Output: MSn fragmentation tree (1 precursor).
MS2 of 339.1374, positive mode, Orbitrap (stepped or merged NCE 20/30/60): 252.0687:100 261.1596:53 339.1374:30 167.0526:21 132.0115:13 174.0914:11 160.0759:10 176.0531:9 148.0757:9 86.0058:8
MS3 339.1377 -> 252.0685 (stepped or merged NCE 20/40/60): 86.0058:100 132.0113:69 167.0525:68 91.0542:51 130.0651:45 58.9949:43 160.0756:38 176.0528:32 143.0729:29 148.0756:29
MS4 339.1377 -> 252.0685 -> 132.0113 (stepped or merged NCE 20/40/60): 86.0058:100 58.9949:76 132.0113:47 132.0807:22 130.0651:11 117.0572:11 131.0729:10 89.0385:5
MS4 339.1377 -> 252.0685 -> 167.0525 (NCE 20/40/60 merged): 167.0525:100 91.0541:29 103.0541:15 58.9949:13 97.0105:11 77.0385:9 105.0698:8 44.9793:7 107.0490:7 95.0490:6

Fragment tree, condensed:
C16H23N2O4S+ -(C4H9NO)-> C12H14NO3S+ -(C8H8O)-> C4H6NO2S+
C16H23N2O4S+ -(C4H9NO)-> C12H14NO3S+ -(C3H3NO2)-> C9H11OS+
Adduct	[M+H]+
Formula	C16H22N2O4S
Class	Amino acids, peptides, and analogues
Smiles	COc1ccc(C2NC(C(=O)O)CS2)cc1CN1CCOCC1
